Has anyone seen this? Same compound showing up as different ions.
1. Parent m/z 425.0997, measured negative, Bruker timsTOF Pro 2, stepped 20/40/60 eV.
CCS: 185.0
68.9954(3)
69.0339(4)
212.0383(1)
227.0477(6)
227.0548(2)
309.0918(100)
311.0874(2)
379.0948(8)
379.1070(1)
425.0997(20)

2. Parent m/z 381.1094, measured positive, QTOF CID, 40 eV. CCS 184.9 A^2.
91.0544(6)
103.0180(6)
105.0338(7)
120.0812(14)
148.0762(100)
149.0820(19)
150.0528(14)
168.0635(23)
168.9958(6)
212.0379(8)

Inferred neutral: 380.1015 from 425.0997 as [M+HCOO]-; 380.1021 from 381.1094 as [M+H]+
Empirical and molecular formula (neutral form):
C15H19F3N2O4S
Can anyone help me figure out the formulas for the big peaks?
from the [M+H]+ precursor, 212.0379 C9H10NO3S+, 168.0635 C6H9F3NO+, 150.0528 C6H7F3N+, 148.0762 C9H10NO+, 120.0812 C8H10N+
What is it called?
3-{[4-hydroxy-4-(trifluoromethyl)piperidin-1-yl]sulfonyl}-N,N-dimethylbenzamide
Elucidated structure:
C1CN(S(=O)(=O)c2cccc(C(=O)N(C)C)c2)CCC1(O)C(F)(F)F
